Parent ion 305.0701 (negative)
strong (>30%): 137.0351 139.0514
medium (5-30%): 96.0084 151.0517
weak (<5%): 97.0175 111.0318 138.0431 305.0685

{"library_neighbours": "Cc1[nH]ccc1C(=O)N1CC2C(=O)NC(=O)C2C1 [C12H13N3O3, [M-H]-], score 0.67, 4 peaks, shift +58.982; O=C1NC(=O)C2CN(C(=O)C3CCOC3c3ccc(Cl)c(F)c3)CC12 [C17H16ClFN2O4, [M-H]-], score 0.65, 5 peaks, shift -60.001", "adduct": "[M-H]-", "candidate_formulas": "C15H15ClN2O3 (+0.8 ppm), C10H20F2O4S2 (+0.9 ppm), C16H18O2S2 (+8.3 ppm); 66 CHNOPSFCl formulas within 10 ppm", "formula": "C15H15ClN2O3", "fragments": "151.0517 C7H7N2O2-, 139.0514 C6H7N2O2-, 137.0351 C6H5N2O2-, 96.0084 C4H2NO2-", "groups": "imide, tertiary amine, benzene ring, pyrrolidine, aryl chloride", "smiles": "O=C1NC(=O)C2CN(Cc3cc(Cl)cc4c3OCC4)CC12", "instrument": "Bruker timsTOF Pro 2", "collision_energy": "40 eV", "ccs": "172.6"}
